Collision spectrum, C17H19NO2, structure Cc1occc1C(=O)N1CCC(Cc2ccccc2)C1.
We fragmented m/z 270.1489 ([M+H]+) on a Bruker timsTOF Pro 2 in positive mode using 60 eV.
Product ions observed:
91.0546 57 C7H7+
105.0703 4 C8H9+
109.0287 100 C6H5O2+
115.0547 19 C9H7+
117.0702 8 C9H9+
128.0624 7 C10H8+
129.0700 5 C10H9+
130.0775 3 C10H10+
